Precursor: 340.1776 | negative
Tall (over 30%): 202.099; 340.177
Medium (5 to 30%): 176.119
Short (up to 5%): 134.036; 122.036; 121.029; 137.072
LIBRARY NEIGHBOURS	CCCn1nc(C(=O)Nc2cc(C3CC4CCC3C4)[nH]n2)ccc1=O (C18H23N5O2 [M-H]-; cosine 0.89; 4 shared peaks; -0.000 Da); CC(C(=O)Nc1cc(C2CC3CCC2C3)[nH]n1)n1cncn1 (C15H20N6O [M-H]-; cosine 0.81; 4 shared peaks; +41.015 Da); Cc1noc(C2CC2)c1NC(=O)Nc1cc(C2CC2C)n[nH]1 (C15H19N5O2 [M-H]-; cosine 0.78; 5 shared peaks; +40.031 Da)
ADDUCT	[M-H]-
NEUTRAL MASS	341.1852
FORMULA	C18H23N5O2
SMILES	Cc1nn(C)c(=O)c(C(=O)Nc2cc(C3CC4CCC3C4)[nH]n2)c1C
NAME	N-(5-{bicyclo[2.2.1]heptan-2-yl}-1H-pyrazol-3-yl)-2,5,6-trimethyl-3-oxo-2,3-dihydropyridazine-4-carboxamide
INSTRUMENT	Bruker timsTOF Pro 2
COLLISION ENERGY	stepped 20/40/60 eV
CCS	204.3
